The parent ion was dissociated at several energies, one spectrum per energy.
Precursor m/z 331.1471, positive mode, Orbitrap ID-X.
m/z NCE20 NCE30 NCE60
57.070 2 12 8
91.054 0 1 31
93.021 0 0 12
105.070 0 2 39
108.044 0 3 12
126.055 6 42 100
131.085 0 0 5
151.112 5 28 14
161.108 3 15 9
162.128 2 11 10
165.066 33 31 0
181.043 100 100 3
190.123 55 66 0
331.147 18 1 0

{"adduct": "[M+H]+", "fragments": "181.043 C8H9N2OS+, 151.112 C10H15O+, 108.044 C6H6NO+, 105.070 C8H9+, 93.021 C5H3NO+, 57.070 C4H9+", "formula": "C18H22N2O2S", "smiles": "c1(N(C)C(=S)Oc2cccc(C(C)(C)C)c2)cccc(OC)n1", "name": "Pyributicarb"}
